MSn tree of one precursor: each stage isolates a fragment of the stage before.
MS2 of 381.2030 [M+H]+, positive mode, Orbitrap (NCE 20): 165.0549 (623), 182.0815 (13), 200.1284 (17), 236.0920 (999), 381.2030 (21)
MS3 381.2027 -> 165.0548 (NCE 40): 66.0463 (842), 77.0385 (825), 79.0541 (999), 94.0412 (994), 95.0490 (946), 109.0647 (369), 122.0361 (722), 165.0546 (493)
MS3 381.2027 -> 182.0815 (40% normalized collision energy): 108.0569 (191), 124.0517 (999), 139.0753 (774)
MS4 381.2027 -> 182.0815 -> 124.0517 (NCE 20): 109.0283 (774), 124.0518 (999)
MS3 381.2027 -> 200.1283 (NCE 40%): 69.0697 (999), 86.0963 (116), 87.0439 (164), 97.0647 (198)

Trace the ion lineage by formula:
C19H29N2O6+ -(C10H20N2O3)-> C9H9O3+
C19H29N2O6+ -(C10H17NO3)-> C9H12NO3+ -(C2H4NO)-> C7H8O2+
C19H29N2O6+ -(C9H11NO3)-> C10H18NO3+
MolecularFormula: C19H28N2O6. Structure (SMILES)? COC(=O)C(CC(C)C)NC(=O)CCNC(=O)c1ccc(OC)c(OC)c1.
